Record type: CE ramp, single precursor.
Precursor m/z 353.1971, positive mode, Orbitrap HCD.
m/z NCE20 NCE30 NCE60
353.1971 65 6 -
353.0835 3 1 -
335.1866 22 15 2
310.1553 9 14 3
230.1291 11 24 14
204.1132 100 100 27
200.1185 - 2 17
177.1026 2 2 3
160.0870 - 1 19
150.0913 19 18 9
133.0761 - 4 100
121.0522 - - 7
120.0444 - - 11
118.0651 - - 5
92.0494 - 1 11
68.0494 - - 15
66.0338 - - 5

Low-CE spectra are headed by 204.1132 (C11H14N3O+); high-CE spectra are headed by 133.0761 (C8H9N2+).
{"adduct": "[M+H]+", "formula": "C20H24N4O2", "smiles": "COc1ccccc1N1CCN(C(=O)c2cc(C)nc(C3CC3)n2)CC1"}
